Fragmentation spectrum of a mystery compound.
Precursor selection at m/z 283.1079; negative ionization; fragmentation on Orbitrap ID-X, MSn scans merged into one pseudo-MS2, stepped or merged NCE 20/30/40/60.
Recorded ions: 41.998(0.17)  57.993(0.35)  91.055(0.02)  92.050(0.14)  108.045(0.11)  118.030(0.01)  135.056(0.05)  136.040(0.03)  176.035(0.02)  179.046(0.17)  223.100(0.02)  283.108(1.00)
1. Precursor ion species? [M-H]-
2. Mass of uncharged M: 284.1161
3. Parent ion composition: C16H15N2O3-
4. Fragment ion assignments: 179.046 C8H7N2O3-, 57.993 CNO2-, 41.998 CNO-
5. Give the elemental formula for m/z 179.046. C8H7N2O3-
6. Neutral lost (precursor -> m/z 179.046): C8H8
7. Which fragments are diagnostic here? 41.998 = cyanate
8. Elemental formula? C16H16N2O3
9. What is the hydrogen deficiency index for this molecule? 10
10. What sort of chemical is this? Benzoic acids and derivatives
11. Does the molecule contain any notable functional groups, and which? amide; benzene ring
12. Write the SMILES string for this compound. O=C(NO)c1cccc(C(=O)NCCc2ccccc2)c1
